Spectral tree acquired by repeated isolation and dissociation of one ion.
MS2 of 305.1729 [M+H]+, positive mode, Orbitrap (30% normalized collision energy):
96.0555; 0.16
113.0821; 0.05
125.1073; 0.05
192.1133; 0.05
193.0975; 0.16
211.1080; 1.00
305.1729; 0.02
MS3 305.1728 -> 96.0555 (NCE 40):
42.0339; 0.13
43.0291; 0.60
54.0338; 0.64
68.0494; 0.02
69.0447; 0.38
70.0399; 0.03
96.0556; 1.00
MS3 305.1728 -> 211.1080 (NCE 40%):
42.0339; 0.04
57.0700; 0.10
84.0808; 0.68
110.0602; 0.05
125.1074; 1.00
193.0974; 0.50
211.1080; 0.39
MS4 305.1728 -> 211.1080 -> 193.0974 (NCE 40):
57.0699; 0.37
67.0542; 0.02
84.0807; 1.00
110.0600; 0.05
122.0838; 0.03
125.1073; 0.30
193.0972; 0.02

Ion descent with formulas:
C14H21N6O2+ -(C10H15N3O2)-> C4H6N3+
Which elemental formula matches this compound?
C14H20N6O2
Canonical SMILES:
Cc1nc(C(C)(C)C)[nH]c(=O)c1C(=O)NC(C)c1ncn[nH]1
